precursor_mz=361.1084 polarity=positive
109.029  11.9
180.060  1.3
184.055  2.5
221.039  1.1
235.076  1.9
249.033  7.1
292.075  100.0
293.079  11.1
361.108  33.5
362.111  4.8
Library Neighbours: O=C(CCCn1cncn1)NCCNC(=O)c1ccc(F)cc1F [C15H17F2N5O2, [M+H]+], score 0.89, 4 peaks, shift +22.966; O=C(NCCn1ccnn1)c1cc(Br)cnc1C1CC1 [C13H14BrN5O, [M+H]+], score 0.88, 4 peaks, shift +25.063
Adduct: [M+H]+
Neutral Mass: 360.1005
Formula: C15H16N6O3S
Precursor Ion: C15H17N6O3S+
Fragments: 292.075 C13H14N3O3S+, 249.033 C11H9N2O3S+, 109.029 C6H5O2+
Groups: amide, furan, thiazole
Smiles: Cc1occc1C(=O)Nc1nc(CC(=O)NCCn2ccnn2)cs1
Instrument: Bruker timsTOF Pro 2
Collision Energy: 20 eV
Ccs: 175.9
